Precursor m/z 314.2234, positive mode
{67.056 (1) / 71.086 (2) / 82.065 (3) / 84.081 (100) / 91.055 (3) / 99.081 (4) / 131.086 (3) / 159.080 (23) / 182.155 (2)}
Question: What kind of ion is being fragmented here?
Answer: [M+H]+
Question: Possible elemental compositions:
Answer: C19H27N3O (+2.3 ppm), C18H32ClNO (-3.6 ppm), C13H29F2N3O3 (-5.0 ppm); 11 CHNOPSFCl formulas within 10 ppm
Question: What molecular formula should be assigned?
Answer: C19H27N3O
Question: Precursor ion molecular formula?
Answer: C19H28N3O+
Question: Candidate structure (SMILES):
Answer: CC(C)(C)CC(=O)N1CCC(Nc2ccc(CC#N)cc2)CC1
Question: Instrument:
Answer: Bruker timsTOF Pro 2
Question: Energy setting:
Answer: 40 eV
Question: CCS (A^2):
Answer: 178.5
